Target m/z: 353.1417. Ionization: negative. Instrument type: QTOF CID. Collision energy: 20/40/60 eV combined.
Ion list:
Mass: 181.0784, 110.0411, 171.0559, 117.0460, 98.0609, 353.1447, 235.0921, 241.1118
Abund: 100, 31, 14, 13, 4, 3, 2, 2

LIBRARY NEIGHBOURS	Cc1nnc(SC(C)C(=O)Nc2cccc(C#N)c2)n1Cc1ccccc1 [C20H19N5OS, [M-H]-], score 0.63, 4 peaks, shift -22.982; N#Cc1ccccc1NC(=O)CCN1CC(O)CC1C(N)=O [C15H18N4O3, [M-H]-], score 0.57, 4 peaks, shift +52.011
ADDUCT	[M-H]-
FORMULA	C19H19FN4O2
RDBE	12
SMILES	CN(CCC(=O)Nc1ccccc1C#N)CC(=O)Nc1cccc(F)c1
